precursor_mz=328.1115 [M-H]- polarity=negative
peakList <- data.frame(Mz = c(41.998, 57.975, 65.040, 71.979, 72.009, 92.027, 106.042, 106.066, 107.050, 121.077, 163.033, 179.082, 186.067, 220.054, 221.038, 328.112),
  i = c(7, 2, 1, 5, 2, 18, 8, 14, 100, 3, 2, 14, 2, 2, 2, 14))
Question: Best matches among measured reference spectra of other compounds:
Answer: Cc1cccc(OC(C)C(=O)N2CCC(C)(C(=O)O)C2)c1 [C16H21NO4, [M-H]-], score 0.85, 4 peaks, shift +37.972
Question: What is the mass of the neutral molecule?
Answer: 329.1198
Question: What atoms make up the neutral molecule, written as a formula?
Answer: C17H19N3O2S
Question: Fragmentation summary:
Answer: 179.082 C9H11N2O2-, 107.050 C7H7O-, 106.066 C7H8N-, 106.042 C7H6O-, 92.027 C6H4O-, 71.979 CN2S-, 41.998 CNO-
Question: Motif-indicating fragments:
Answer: 41.998 = cyanate
Question: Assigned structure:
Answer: Cc1cccc(OCC(=O)NNC(=S)NCc2ccccc2)c1
Question: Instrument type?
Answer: Orbitrap ID-X, MSn scans merged into one pseudo-MS2
Question: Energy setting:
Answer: NCE 20/30/40/60 merged
